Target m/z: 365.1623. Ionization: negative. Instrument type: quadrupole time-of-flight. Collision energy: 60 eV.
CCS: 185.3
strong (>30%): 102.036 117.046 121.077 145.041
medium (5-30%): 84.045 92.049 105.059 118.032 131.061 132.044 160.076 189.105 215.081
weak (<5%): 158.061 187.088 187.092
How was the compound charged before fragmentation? [M-H]-. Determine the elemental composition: C20H22N4O3. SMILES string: NC(=O)c1ccccc1NCC(=O)NCc1cccc(NC(=O)C2CC2)c1. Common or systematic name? 2-[({[(3-cyclopropaneamidophenyl)methyl]carbamoyl}methyl)amino]benzamide.
